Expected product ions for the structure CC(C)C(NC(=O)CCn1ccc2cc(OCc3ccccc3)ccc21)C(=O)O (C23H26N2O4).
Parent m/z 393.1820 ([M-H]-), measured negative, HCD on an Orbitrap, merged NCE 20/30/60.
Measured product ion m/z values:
mz,intensity
116.0707,13
124.0757,3
126.0914,12
131.0366,100
170.0808,64
222.0907,11
393.1799,7
